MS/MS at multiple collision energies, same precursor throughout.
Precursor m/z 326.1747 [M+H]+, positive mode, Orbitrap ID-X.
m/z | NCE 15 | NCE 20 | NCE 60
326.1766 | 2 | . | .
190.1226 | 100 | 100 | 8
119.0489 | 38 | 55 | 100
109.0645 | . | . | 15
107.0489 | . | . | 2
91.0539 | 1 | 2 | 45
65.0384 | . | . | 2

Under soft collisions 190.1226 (C12H16NO+) leads; under hard collisions 119.0489 (C8H7O+) leads.
1. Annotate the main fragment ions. 190.1226 C12H16NO+; 119.0489 C8H7O+; 109.0645 C7H9O+; 91.0539 C7H7+
2. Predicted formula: C20H23NO3
3. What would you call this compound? 2-[(2-methylbenzoyl)amino]butyl 2-methylbenzoate
4. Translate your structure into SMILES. CCC(COC(=O)c1ccccc1C)NC(=O)c1ccccc1C
